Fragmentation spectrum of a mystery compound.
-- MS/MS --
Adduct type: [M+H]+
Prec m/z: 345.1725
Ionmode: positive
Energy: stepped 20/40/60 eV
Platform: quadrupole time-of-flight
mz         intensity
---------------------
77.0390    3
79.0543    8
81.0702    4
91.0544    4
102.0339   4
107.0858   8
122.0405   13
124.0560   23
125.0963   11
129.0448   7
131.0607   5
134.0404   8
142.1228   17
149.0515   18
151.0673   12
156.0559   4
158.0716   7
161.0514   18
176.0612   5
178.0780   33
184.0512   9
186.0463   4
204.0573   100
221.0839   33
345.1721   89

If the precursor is [M+H]+, then M = 345.1725 - 1.0073 = 344.1652 Da.
Within 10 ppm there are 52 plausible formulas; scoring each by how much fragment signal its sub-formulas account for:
C19H25N2O2P -0.4 ppm, 80%
C12H29ClN4O3S +1.0 ppm, 81%
C18H21FN4O2 +1.1 ppm, 99%
C21H20N4O +4.4 ppm, 73%
C13H24N6O3S +6.3 ppm, 95%
C18H21FN4O2 (+1.1 ppm, RDBE 10) gives the best fit to the product ions.
Interpreting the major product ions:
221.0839 C10H10FN4O+, loss of C8H12O
204.0573 C10H7FN3O+, loss of C8H15NO
178.0780 C9H9FN3+, loss of C9H13NO2
161.0514 C9H6FN2+, loss of C9H16N2O2
142.1228 C8H16NO+, loss of C10H6FN3O
Substructure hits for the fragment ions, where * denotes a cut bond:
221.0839 *NC(=O)Nc1cnn(-c2ccccc2F)c1
204.0573 *C(=O)Nc1cnn(-c2ccccc2F)c1
178.0780 *Nc1cnn(-c2ccccc2F)c1
161.0514 *c1cnn(-c2ccccc2F)c1
Our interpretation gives 3-[1-(2-fluorophenyl)-1H-pyrazol-4-yl]-1-(octahydro-1-benzofuran-4-yl)urea (C18H21FN4O2): N(C(=O)NC1CCCC2OCCC12)c1cnn(-c2ccccc2F)c1
